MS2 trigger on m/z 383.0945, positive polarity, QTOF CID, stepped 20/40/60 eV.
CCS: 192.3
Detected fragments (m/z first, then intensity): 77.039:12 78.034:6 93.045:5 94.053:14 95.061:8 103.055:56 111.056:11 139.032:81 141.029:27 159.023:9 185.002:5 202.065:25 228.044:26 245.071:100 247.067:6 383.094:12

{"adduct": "[M+H]+", "formula": "C16H19ClN4O3S", "smiles": "CC(NC(=O)Nc1ccc(S(=O)(=O)N(C)C)cn1)c1cccc(Cl)c1", "name": "1-[1-(3-chlorophenyl)ethyl]-3-[5-(dimethylsulfamoyl)pyridin-2-yl]urea"}
